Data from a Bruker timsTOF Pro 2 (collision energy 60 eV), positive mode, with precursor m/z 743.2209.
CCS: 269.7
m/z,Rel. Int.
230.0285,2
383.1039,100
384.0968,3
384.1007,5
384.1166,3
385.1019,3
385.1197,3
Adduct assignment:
[2M+Na]+
Enter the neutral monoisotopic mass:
360.1144
MolecularFormula:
C18H20N2O4S
What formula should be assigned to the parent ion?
C36H40N4NaO8S2+
Proposed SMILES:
O(C)CC1CN(C(=O)c2cccc(NC(=O)c3cccs3)c2)CCO1
